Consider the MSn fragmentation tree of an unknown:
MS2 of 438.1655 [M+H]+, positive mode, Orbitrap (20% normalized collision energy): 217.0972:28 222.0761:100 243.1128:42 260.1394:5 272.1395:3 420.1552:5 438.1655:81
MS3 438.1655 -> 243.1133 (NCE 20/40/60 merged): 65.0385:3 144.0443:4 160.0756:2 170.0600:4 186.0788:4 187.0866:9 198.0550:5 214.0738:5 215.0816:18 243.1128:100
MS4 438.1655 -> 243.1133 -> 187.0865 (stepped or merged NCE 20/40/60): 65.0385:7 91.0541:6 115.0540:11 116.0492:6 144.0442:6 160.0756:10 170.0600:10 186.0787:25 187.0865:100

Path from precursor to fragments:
C23H24N3O6+ -(C9H9NO4)-> C14H15N2O2+ -(C3H4O)-> C11H11N2O+
formula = C23H23N3O6
smiles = c1cc(=O)n(CCNC(=O)COc2ccc3c(c2)OCO3)nc1-c1ccc(OCC)cc1
